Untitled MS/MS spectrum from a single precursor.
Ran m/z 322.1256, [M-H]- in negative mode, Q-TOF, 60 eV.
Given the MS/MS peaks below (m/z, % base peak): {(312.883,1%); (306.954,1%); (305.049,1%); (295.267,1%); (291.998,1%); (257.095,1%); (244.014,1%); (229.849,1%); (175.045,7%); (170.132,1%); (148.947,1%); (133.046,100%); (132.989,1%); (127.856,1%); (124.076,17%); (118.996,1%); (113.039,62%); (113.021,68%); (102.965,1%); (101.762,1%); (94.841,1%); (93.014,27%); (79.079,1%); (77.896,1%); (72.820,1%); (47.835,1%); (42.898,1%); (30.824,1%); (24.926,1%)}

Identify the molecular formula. C17H19F2NO3
Structure, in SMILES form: O=C(O)C1CCC(NC(=O)C2CC2c2cccc(F)c2F)CC1
